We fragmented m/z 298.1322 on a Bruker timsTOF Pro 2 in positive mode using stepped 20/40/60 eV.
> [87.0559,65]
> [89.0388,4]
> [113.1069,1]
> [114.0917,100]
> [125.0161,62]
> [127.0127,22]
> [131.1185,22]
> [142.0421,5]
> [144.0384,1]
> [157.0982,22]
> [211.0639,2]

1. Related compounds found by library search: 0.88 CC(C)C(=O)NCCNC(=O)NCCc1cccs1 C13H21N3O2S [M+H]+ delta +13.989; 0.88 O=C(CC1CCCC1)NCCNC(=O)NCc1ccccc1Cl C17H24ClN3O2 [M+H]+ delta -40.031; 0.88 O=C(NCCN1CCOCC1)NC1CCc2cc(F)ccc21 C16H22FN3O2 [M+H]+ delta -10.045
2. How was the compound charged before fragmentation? [M+H]+
3. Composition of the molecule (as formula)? C14H20ClN3O2
4. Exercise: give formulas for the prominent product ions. 157.0982 C7H13N2O2+; 142.0421 C7H9ClN+; 131.1185 C6H15N2O+; 125.0161 C7H6Cl+; 114.0917 C6H12NO+; 89.0388 C7H5+; 87.0559 C3H7N2O+
5. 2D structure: CC(C)C(=O)NCCNC(=O)NCc1ccc(Cl)cc1
